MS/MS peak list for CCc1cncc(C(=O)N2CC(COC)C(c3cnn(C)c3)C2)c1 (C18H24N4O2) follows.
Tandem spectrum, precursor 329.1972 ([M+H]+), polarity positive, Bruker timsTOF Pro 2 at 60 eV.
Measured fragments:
strong (>30%): 106.065 93.057 77.038 79.054 136.076
medium (5-30%): 108.081 78.034 80.049 95.061 134.061 121.052 91.054 92.050 163.088
weak (<5%): 81.070 148.062 135.092 66.046 67.041 121.076
Ion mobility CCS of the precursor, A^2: 187.6
